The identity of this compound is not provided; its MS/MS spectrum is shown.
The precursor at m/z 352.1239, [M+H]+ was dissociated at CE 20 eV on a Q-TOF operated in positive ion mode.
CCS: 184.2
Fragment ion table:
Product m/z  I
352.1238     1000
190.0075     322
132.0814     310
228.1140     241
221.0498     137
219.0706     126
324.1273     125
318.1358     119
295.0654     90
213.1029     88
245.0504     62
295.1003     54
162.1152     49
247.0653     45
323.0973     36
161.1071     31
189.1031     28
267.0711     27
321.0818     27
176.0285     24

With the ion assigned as [M+H]+, the free molecule has mass 352.1239 - 1.0073 = 351.1166.
76 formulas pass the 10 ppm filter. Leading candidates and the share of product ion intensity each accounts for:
C12H16F3N5O4 +3.4 ppm, 94%
C18H17N5OS +3.5 ppm, 100%
C17H19ClFN3O2 +4.7 ppm, 94%
C16H19FN3O3P +5.2 ppm, 94%
We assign C18H17N5OS, which fits the MS/MS peaks best (+3.5 ppm; RDBE = 13).
With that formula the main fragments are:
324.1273 C17H18N5S+, loss of carbon monoxide (CO)
295.1003 C16H15N4S+, loss of C2H3NO
295.0654 C15H11N4OS+, loss of C3H7N
247.0653 C11H11N4OS+, loss of C7H7N
245.0504 C11H9N4OS+, loss of C7H9N
221.0498 C9H9N4OS+, loss of C9H9N
190.0075 C8H4N3OS+, loss of C10H14N2
162.1152 C10H14N2+, loss of C8H4N3OS
132.0814 C9H10N+, loss of C9H8N4OS
Which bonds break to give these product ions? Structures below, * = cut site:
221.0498 *CN(*)C(=O)c1cnc(-c2ncccn2)s1
190.0075 *C(=O)c1cnc(-c2ncccn2)s1
162.1152 *N1CCN(C)Cc2ccccc21
132.0814 *CN(C)Cc1ccccc1*
These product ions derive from C1CN(C(=O)c2cnc(-c3ncccn3)s2)c2ccccc2CN1C, molecular formula C18H17N5OS.
